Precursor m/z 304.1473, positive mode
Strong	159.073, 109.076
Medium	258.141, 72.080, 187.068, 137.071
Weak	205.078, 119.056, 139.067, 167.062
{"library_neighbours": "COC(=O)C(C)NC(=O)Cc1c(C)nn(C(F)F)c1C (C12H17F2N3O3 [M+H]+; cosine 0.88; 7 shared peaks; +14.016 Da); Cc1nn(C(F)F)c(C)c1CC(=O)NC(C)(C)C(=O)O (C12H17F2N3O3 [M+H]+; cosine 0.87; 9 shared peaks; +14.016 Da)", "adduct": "[M+H]+", "candidate_formulas": "C15H23ClFNO2 (-0.4 ppm), C13H19F2N3O3 (+1.9 ppm), C19H17N3O (+9.4 ppm), C12H21N3O6 (-9.9 ppm); 29 CHNOPSFCl formulas within 10 ppm", "formula": "C13H19F2N3O3", "neutral_losses": "CH2O2 (formic acid (or H2O + CO)) to 258.141", "rdbe": "5", "smiles": "Cc1nn(C(F)F)c(C)c1CC(=O)NC(C(=O)O)C(C)C", "instrument": "Bruker timsTOF Pro 2", "collision_energy": "40 eV", "ccs": "171.1"}
